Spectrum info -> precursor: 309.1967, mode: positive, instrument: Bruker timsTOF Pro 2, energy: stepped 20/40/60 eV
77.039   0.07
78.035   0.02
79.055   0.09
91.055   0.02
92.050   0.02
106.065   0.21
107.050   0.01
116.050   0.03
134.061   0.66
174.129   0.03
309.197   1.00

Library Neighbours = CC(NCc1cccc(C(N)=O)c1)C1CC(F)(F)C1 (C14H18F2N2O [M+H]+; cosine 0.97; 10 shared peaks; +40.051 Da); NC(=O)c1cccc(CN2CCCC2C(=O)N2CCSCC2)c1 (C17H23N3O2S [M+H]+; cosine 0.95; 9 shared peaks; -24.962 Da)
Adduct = [M+H]+
Formula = C20H24N2O
Precursor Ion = C20H25N2O+
Smiles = Cc1ccccc1C1CCN(Cc2cccc(C(N)=O)c2)CC1
